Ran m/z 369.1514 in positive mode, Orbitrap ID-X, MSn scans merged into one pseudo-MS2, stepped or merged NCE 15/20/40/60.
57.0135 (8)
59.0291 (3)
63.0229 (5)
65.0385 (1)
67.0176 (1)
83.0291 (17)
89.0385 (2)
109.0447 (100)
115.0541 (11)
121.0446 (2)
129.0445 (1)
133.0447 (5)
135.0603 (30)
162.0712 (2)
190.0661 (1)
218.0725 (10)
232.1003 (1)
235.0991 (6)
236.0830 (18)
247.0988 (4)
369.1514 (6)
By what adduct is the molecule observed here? [M+H]+. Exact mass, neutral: 368.1449. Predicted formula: C20H18F2N4O. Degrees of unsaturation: 13. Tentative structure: Cc1c(C(=O)NC2CC2c2cccc(F)c2)nnn1Cc1ccc(F)cc1.
